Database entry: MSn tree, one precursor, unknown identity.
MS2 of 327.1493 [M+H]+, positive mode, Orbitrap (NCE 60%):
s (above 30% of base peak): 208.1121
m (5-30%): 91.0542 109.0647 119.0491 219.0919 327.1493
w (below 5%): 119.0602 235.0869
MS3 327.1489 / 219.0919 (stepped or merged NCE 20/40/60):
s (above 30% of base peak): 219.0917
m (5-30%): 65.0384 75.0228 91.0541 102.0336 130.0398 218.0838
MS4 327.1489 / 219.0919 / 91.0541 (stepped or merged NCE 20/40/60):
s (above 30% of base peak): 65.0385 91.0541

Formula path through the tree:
C22H19N2O+, minus C7H8O gives C15H11N2+, minus C8H4N2 gives C7H7+
{"formula": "C22H18N2O", "smiles": "Cc1cccc(-n2c(-c3ccccc3C)nc3ccccc3c2=O)c1"}
